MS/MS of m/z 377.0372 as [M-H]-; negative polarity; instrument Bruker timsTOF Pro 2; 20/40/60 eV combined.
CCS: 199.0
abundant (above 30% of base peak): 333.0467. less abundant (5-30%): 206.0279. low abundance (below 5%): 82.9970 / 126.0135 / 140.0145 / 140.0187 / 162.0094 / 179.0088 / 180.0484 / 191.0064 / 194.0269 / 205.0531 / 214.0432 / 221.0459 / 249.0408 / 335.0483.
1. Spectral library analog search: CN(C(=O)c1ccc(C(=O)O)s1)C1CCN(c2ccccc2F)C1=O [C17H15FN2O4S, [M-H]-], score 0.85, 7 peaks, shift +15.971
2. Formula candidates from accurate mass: C17H15ClN2O4S (+1.0 ppm), C11H18F3N2O3PS2 (-1.0 ppm), C18H11ClN6S (-2.6 ppm); 197 CHNOPSFCl formulas within 10 ppm
3. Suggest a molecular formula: C17H15ClN2O4S
4. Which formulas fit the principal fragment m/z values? 333.0467 C16H14ClN2O2S-, 206.0279 C10H8NO2S-, 205.0531 C11H10ClN2-, 140.0187 C6H6NOS-
5. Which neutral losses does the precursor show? CO2 (carbon dioxide) to 333.0467
6. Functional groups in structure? carboxylic acid, amide, lactam, benzene ring, thiophene, aryl chloride
7. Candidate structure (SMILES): CN(C(=O)c1ccc(C(=O)O)s1)C1CCN(c2ccccc2Cl)C1=O
